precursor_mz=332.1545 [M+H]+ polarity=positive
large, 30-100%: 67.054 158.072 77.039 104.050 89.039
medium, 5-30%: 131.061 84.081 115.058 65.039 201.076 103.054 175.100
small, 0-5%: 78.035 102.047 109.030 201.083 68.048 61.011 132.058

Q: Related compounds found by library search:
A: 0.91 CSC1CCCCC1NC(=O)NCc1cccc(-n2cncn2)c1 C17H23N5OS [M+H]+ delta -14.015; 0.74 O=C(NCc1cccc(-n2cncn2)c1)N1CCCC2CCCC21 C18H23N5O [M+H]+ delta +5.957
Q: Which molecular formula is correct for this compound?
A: C16H21N5OS
Q: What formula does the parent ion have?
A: C16H22N5OS+
Q: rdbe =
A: 9
Q: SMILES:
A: CSC1CCCC1NC(=O)NCc1cccc(-n2cncn2)c1
Q: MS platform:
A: Bruker timsTOF Pro 2
Q: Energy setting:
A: 60 eV
Q: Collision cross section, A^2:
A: 176.1
